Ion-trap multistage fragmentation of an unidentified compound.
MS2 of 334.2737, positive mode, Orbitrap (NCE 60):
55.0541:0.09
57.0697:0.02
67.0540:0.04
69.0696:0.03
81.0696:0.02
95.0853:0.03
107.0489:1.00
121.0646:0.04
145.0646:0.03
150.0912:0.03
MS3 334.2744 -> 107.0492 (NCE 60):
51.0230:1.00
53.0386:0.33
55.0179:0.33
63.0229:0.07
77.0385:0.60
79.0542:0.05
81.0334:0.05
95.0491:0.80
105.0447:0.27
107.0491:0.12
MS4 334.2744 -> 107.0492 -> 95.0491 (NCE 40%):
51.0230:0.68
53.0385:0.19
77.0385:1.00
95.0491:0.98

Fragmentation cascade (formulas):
C21H36NO2+ -(C14H29NO)-> C7H7O+ -(C)-> C6H7O+
Q: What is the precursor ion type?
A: [M+H]+
Q: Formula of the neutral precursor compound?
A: C21H35NO2
Q: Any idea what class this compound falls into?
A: Benzenoids > Benzene and substituted derivatives > Phenethylamines
Q: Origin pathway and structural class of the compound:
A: Alkaloids > Peptide alkaloids
Q: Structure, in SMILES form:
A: CCC(C)CC(C)C=CCCC(O)C(Cc1ccc(O)cc1)NC
Q: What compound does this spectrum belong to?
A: 4-[(E)-3-Hydroxy-8,10-dimethyl-2-(methylamino)dodec-6-enyl]phenol
Q: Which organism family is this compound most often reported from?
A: Microascaceae
